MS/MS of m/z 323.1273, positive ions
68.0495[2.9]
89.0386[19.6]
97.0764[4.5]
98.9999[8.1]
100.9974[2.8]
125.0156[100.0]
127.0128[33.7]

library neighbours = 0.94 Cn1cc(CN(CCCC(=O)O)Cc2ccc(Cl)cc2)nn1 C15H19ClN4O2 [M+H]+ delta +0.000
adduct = [M+H]+
neutral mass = 322.1197
formula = C15H19ClN4O2
diagnostic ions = 125.0156 = chlorobenzyl
rdbe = 8
name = 4-{[(2-chlorophenyl)methyl][(1-methyl-1H-1,2,3-triazol-4-yl)methyl]amino}butanoic acid
smiles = Cn1cc(CN(CCCC(=O)O)Cc2ccccc2Cl)nn1
instrument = Bruker timsTOF Pro 2
collision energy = 60 eV
ccs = 170.1
